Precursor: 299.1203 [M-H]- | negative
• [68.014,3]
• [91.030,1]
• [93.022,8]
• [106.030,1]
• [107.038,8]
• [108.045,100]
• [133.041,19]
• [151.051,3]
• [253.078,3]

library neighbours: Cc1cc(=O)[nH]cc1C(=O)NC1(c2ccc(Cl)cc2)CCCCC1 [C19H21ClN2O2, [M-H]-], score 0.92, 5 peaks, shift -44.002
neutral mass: 300.1274
candidate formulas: C9H19ClF2N6O (-0.4 ppm), C17H17FN2O2 (+0.6 ppm), C7H15F3N8O2 (+1.9 ppm), C13H26Cl2O3 (+5.6 ppm); 37 CHNOPSFCl formulas within 10 ppm
formula: C17H17FN2O2
precursor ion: C17H16FN2O2-
fragments: 151.051 C7H7N2O2-, 133.041 C7H5N2O-, 108.045 C6H6NO-, 107.038 C6H5NO-, 93.022 C5H3NO-, 68.014 C3H2NO-
groups: amide; benzene ring; pyridine; aryl fluoride
smiles: Cc1cc(=O)c(C(=O)NC2CCCc3cc(F)ccc32)c[nH]1
name: N-(6-fluoro-1,2,3,4-tetrahydronaphthalen-1-yl)-6-methyl-4-oxo-1,4-dihydropyridine-3-carboxamide
instrument: Bruker timsTOF Pro 2
collision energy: 60 eV
ccs: 173.7
